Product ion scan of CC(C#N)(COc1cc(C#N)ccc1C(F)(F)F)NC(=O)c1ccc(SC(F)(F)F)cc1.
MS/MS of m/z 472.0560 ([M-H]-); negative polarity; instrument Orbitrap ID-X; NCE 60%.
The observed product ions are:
98.0037 [3], 118.0099 [6], 138.0161 [11], 146.0049 [12], 166.0110 [24], 186.0171 [100]
